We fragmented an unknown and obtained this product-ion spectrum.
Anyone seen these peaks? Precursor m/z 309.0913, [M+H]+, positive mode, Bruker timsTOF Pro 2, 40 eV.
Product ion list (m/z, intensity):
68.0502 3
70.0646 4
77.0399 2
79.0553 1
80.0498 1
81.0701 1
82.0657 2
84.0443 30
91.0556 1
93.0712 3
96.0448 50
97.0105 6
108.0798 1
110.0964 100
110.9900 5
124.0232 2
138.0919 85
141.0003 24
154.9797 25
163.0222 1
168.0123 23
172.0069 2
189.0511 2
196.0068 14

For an [M+H]+ ion, the uncharged species has mass 309.0913 - 1.0073 = 308.0840 Da.
My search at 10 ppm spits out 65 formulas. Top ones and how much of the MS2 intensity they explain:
C13H14FN4O2P +0.6 ppm, 96%
C11H17FN2O5S -0.6 ppm, 96%
C14H16N2O4S +3.1 ppm, 99%
C9H17ClN6O2S +5.8 ppm, 99%
Tied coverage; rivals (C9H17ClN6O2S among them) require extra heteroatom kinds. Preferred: C14H16N2O4S, +3.1 ppm, RDBE 8.
Assign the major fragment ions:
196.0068 C8H6NO3S+, loss of C6H11NO
168.0123 C7H6NO2S+, loss of C7H11NO2
154.9797 C6H3O3S+, loss of C8H14N2O
141.0003 C6H5O2S+, loss of C8H12N2O2
138.0919 C8H12NO+, loss of C6H5NO3S
110.0964 C7H12N+, loss of C7H5NO4S
97.0105 C5H5S+, loss of C9H12N2O4
96.0448 C5H6NO+, loss of C9H11NO3S
84.0443 C4H6NO+, loss of C10H11NO3S
Explained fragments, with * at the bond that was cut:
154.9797 *C(=O)c1ccc(C(=O)O)s1
141.0003 *C(=O)c1ccc(C(*)=O)s1
138.0919 *C1CC(=O)N(C2CC2C)C1
96.0448 *C(=O)N(*)C1CC1C
The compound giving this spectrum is 5-{[1-(2-methylcyclopropyl)-5-oxopyrrolidin-3-yl]carbamoyl}thiophene-2-carboxylic acid, C14H16N2O4S, SMILES CC1CC1N1CC(NC(=O)c2ccc(C(=O)O)s2)CC1=O.
Without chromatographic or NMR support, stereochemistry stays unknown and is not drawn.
